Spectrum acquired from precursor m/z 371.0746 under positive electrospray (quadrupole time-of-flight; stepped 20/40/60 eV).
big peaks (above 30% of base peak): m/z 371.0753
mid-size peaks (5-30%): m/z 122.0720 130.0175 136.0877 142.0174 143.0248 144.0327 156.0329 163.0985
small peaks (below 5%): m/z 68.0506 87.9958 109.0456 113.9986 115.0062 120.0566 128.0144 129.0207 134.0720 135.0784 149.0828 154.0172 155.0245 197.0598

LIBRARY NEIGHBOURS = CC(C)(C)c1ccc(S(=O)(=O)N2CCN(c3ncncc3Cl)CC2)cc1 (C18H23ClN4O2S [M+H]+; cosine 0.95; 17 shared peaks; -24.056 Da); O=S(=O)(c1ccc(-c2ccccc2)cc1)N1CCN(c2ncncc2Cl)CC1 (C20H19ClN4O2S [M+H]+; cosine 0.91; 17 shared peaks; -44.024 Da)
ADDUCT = [M+H]+
FORMULA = C15H16ClFN4O2S
FRAGMENTS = 144.0327 C5H7ClN3+
SMILES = N1(c2ncncc2Cl)CCN(S(=O)(=O)c2ccc(C)c(F)c2)CC1
NAME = 5-chloro-4-[4-(3-fluoro-4-methylbenzenesulfonyl)piperazin-1-yl]pyrimidine
